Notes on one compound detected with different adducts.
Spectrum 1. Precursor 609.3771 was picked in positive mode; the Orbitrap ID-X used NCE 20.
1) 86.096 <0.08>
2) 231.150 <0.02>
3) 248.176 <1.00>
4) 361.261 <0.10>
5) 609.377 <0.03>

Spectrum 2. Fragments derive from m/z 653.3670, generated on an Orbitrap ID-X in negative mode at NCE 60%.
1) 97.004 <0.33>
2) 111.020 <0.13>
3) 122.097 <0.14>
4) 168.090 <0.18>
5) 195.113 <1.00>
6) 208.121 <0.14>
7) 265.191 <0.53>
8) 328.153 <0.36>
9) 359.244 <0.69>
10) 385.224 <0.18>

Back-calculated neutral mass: 608.3698 from 609.3771 as [M+H]+; 608.3688 from 653.3670 as [M+HCOO]-.
1. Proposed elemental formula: C33H48N6O5
2. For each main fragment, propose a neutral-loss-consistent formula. from the [M+H]+ precursor, 361.261 C20H33N4O2+; 248.176 C14H22N3O+; 86.096 C5H12N+
3. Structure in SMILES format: CCC(C)C(NC(=O)C(CC1CCCCC1)NC(=O)c1ccno1)C(=O)NCc1cccc(C(=O)N2CCC(CN)CC2)c1
